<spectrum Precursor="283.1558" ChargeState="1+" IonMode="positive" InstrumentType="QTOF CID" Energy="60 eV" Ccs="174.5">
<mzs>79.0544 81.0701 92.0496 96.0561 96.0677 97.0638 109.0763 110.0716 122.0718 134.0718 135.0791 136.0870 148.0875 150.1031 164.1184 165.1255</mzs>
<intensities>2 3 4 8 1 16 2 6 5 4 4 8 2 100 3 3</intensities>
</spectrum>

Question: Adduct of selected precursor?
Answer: [M+H]+
Question: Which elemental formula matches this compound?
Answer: C16H18N4O
Question: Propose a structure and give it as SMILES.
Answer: CC1(C)CCc2nnc(COc3ccc(C#N)cc3)n2C1
Question: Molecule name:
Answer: 4-({6,6-dimethyl-5H,6H,7H,8H-[1,2,4]triazolo[4,3-a]pyridin-3-yl}methoxy)benzonitrile
